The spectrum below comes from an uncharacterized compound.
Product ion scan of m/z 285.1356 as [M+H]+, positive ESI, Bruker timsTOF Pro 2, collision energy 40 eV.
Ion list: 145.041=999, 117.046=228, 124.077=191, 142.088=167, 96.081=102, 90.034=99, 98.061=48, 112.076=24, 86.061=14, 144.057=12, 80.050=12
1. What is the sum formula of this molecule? C15H16N4O2
2. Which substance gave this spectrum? 1-[1-(1H-indazole-7-carbonyl)azetidin-3-yl]pyrrolidin-2-one
3. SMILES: O=C(c1cccc2cn[nH]c12)N1CC(N2CCCC2=O)C1
